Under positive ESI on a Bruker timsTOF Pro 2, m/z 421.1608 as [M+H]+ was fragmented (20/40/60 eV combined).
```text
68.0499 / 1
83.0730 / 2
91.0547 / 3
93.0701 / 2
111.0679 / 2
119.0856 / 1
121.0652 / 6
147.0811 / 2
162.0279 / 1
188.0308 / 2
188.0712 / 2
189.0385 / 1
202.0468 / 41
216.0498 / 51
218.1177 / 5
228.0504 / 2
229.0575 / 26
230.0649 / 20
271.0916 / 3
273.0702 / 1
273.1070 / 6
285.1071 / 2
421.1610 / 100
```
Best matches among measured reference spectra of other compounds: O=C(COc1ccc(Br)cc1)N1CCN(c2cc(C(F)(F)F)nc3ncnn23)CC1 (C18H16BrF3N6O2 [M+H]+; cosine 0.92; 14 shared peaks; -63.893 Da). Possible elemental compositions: C13H27ClF2N6O3S (+3.2 ppm), C19H19F3N6O2 (+3.2 ppm), C19H27F3N2OS2 (+4.4 ppm); 183 CHNOPSFCl formulas within 10 ppm. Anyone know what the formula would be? C19H19F3N6O2. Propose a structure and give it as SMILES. Cc1ccc(OCC(=O)N2CCN(c3cc(C(F)(F)F)nc4ncnn34)CC2)cc1.
